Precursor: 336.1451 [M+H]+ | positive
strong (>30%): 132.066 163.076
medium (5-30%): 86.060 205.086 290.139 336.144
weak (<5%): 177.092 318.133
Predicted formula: C17H21NO6. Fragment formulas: 290.139 C16H20NO4+; 205.086 C12H13O3+; 163.076 C10H11O2+; 132.066 C5H10NO3+; 86.060 C4H8NO+. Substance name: 4-[3-(3,4-dihydro-2H-1,5-benzodioxepin-7-yl)propanoyl]morpholine-3-carboxylic acid. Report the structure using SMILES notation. C1COCC(C(=O)O)N1C(=O)CCc1ccc2c(c1)OCCCO2. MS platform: Bruker timsTOF Pro 2. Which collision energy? 20 eV. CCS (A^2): 179.7.
